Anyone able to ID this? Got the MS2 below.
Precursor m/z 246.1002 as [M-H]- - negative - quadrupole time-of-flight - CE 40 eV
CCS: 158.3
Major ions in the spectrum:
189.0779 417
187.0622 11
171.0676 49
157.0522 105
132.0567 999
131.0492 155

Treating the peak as [M-H]- leaves a neutral of 246.1002 + 1.0073 = 247.1075 Da.
Of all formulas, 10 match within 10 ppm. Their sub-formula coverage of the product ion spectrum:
C11H13N5O2 +2.2 ppm, 100%
C6H14ClN9 +5.7 ppm, 91%
C6H13F4N5O +7.5 ppm, 91%
The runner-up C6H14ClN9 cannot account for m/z 157.0522, which C11H13N5O2 explains as C8H5N4-.
The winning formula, C11H13N5O2, shows a +2.2 ppm deviation and RDBE 8.
Assigned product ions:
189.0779 C9H9N4O-, loss of C2H3NO
171.0676 C9H7N4-, loss of C2H5NO2
157.0522 C8H5N4-, loss of C3H7NO2
132.0567 C7H6N3-, loss of C4H6N2O2
Rough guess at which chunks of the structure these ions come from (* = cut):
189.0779 *N(C)C(=O)c1cnc2[nH]nc(C)c2c1
132.0567 *c1cnc2[nH]nc(C)c2c1
Pretty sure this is CNC(=O)N(C)C(=O)c1cnc2[nH]nc(C)c2c1 - formula checks out as C11H13N5O2.
